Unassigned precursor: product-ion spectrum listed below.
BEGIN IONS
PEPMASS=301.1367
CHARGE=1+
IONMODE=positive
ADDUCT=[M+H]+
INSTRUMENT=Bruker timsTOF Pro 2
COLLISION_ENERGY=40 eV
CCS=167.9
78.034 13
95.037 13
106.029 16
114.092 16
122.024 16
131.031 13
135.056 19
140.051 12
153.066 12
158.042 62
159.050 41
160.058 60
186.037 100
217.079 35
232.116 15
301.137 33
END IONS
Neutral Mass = 300.1285
Fragments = 217.079 C9H11F2N2O2+; 186.037 C8H6F2NO2+; 160.058 C7H8F2NO+; 159.050 C7H7F2NO+; 158.042 C7H6F2NO+; 114.092 C6H12NO+; 106.029 C6H4NO+; 95.037 C5H5NO+
Formula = C14H18F2N2O3
Rdbe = 6
Smiles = c1cc(C(=O)N(C)CC2CCCO2)cc(OCC(F)F)n1
